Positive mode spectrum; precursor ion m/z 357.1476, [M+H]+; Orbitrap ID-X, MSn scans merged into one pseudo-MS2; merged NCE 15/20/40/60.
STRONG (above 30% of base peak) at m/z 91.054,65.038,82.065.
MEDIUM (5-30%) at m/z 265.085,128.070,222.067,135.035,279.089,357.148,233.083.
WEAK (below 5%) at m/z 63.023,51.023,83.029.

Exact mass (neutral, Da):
356.1406
Possible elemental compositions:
C16H24N2O5S (-0.8 ppm), C15H22FN4O3P (-2.9 ppm), C17H25O6P (+4.1 ppm), C12H18ClFN10 (+4.1 ppm); 40 CHNOPSFCl formulas within 5 ppm
Anyone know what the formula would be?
C16H24N2O5S
Characteristic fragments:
91.054 = benzyl/tropylium
Candidate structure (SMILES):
COCCN(Cc1ccccc1)S(=O)(=O)N1CCC(C(=O)O)CC1
